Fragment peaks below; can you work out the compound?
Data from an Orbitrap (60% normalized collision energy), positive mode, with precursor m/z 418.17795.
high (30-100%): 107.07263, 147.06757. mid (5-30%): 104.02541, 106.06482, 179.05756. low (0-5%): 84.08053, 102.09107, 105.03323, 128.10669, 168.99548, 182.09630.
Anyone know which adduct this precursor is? [M+H]+. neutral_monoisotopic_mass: 417.1722. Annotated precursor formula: C21H28N3O4S+. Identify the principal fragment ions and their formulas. 147.06757 C9H9NO+, 107.07263 C7H9N+, 106.06482 C7H8N+. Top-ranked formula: C21H27N3O4S. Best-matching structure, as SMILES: c1c(C(=O)NCCN2CCOC(C)C2)cccc1S(=O)(=O)N(C)c1ccccc1.
